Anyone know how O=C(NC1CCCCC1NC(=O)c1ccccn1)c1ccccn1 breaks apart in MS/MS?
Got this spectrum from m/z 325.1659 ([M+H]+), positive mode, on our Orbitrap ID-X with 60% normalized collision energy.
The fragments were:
s (> 30 %)	81.069, 96.044, 123.055, 124.039
m (5–30 %)	78.033, 79.054, 105.044, 106.028, 185.107, 203.118
w (≤ 5 %)	98.096
